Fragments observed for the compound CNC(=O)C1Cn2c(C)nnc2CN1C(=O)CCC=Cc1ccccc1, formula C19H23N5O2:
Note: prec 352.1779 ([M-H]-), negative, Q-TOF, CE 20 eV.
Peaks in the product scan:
mz	I	Annotation
163.0666	0.13	C9H9NO2-
194.1041	1.00
321.1282	0.09	C17H15N5O2-
321.1394	0.14	C18H17N4O2-
352.1802	0.19	C19H22N5O2-
